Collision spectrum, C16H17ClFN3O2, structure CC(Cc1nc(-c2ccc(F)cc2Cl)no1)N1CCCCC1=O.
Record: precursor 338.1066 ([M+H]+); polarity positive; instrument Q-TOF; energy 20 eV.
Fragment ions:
S, 30-100%: 100.0762 / 239.0385
M, 5-30%: 126.0921 / 338.1069
W, 0-5%: 69.0342
CCS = 174.2
